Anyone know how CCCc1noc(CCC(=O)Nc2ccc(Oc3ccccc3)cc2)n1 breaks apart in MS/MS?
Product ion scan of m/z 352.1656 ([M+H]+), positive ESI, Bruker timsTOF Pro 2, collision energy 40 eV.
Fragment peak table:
Major, > 30 %: 85.0766; 125.0351; 186.0922; 222.0918
Moderate, 5–30 %: 86.0605; 93.0578; 97.0763; 111.0560; 139.0870; 141.0701; 184.0774
